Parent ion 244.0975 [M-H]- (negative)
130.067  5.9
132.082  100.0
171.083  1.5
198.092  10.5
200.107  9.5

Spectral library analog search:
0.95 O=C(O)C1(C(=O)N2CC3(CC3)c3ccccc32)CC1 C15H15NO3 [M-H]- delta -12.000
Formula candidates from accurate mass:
C14H15NO3 (-1.7 ppm), C6H17ClFN5O2 (-2.9 ppm), C7H12FN7O2 (+4.6 ppm), C10H11N7O (+9.3 ppm); 12 CHNOPSFCl formulas within 10 ppm
Candidate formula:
C14H15NO3
Can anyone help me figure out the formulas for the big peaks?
200.107 C13H14NO-; 198.092 C13H12NO-; 132.082 C9H10N-; 130.067 C9H8N-
What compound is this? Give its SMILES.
Cc1ccc2c(c1)N(C(=O)C1(C(=O)O)CC1)CC2
Instrument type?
Bruker timsTOF Pro 2
Collision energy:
20 eV
CCS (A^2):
229.9
